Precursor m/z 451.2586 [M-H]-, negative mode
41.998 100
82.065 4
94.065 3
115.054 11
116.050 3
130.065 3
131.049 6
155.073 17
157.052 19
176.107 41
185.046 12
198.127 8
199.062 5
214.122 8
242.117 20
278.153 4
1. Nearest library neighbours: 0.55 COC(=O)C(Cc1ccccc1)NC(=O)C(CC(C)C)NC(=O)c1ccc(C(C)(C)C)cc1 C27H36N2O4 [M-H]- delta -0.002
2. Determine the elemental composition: C27H36N2O4
3. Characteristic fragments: 41.998 = cyanate
4. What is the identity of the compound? methyl N-((4-tert-butylphenyl)carbonyl)phenylalanylleucinate
5. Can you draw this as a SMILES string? COC(=O)C(CC(C)C)NC(=O)C(Cc1ccccc1)NC(=O)c1ccc(C(C)(C)C)cc1
6. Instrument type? Orbitrap ID-X
7. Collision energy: 60% (normalized)
